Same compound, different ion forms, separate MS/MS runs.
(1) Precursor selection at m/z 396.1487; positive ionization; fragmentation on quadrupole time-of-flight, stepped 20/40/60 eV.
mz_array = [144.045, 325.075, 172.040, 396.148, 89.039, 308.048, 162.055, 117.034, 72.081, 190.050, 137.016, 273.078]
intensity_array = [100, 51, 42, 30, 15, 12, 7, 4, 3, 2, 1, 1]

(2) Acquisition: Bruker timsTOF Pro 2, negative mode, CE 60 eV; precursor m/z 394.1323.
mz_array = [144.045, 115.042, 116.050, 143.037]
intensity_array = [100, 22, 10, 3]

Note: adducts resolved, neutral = 395.1414 from 396.1487 as [M+H]+; 395.1396 from 394.1323 as [M-H]-.
Molecular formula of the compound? C22H22ClN3O2. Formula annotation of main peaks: from the [M+H]+ precursor, 325.075 C18H14ClN2O2+; 308.048 C18H11ClNO2+; 172.040 C10H6NO2+; 144.045 C9H6NO+; 89.039 C7H5+. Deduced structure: O=C(NCC(c1ccccc1Cl)N1CCCC1)c1cc2ccccc2c(=O)[nH]1.
